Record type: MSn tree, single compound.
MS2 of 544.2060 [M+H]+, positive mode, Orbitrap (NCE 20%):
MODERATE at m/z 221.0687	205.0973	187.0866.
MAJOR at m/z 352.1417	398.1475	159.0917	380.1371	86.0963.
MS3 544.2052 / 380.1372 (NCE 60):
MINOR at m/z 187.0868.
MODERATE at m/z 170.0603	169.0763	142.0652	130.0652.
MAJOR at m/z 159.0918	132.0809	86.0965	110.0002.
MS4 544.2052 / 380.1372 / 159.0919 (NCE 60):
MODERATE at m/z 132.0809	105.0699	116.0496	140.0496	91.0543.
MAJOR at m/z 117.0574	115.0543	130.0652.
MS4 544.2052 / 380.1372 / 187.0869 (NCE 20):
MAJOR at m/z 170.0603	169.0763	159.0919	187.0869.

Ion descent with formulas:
C23H35N3O10P+, minus C6H12O5 gives C17H23N3O5P+, minus C7H12NO5P gives C10H11N2+
C23H35N3O10P+, minus C6H12O5 gives C17H23N3O5P+, minus C6H12NO4P gives C11H11N2O+
{"formula": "C23H34N3O10P", "smiles": "CC(C)CC(NP(=O)(O)OC1OC(C)C(O)C(O)C1O)C(=O)NC(Cc1c[nH]c2ccccc12)C(=O)O", "name": "phosphoramidon", "main_family": "Streptomycetaceae"}
